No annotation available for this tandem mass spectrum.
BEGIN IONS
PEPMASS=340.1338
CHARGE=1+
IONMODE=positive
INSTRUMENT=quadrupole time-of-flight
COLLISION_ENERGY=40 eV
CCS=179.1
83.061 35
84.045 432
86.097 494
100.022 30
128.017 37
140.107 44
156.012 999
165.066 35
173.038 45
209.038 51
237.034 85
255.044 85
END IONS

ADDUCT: [M+H]+
FORMULA: C15H21N3O4S
SMILES: C(C)(C)CN1CC(C(=O)NCc2nc(C)c(C(=O)O)s2)CC1=O
